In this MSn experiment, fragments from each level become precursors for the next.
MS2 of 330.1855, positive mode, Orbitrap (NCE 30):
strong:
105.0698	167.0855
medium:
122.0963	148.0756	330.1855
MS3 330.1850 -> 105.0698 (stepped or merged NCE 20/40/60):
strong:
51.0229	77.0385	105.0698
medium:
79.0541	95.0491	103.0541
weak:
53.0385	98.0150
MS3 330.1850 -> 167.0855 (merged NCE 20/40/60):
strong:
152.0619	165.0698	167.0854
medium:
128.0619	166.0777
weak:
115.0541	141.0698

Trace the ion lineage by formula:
C23H24NO+ -(C15H15NO)-> C8H9+
C23H24NO+ -(C10H13NO)-> C13H11+
1. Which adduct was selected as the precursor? [M+H]+
2. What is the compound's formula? C23H23NO
3. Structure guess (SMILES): O=C(CC(c1ccccc1)c1ccccc1)NCCc1ccccc1
